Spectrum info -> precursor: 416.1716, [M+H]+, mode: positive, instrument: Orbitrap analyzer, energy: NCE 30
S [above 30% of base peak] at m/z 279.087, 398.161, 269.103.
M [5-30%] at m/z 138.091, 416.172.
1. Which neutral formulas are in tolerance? C15H31ClFN5OS2 (+0.2 ppm), C23H21N5O3 (-0.3 ppm), C16H27F2NO9 (-2.6 ppm), C10H26ClF4N9S (-3.2 ppm), C14H27ClF5N3O3 (-4.3 ppm); 63 CHNOPSFCl formulas within 5 ppm
2. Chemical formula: C23H21N5O3
3. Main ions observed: 398.161 C23H20N5O2+, 279.087 C15H11N4O2+, 269.103 C14H13N4O2+, 138.091 C8H12NO+
4. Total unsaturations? 16
5. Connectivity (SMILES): CCOc1ccc(NC(=O)Cc2nnc3ccc(C(=O)Nc4ccccc4)cn23)cc1
6. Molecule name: 3-{[(4-ETHOXYPHENYL)CARBAMOYL]METHYL}-N-PHENYL-[1,2,4]TRIAZOLO[4,3-A]PYRIDINE-6-CARBOXAMIDE
